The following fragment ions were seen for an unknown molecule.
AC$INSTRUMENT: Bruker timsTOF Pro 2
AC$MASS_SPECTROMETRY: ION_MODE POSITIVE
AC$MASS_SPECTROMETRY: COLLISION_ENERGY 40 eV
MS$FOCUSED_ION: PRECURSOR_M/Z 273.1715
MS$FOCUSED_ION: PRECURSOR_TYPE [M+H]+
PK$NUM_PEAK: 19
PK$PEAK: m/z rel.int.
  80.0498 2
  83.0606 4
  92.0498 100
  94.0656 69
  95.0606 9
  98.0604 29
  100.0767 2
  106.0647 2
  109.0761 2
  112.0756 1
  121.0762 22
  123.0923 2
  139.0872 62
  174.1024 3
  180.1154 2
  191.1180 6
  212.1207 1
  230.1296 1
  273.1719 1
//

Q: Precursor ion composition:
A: C15H21N4O+
Q: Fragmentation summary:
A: 139.0872 C7H11N2O+; 121.0762 C7H9N2+; 98.0604 C5H8NO+; 94.0656 C6H8N+; 92.0498 C6H6N+
Q: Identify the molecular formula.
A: C15H20N4O
Q: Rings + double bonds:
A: 8
Q: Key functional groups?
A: tertiary amine, pyridine, morpholine, pyrazole
Q: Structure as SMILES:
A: Cc1cnn(CC2CN(Cc3cccnc3)CCO2)c1
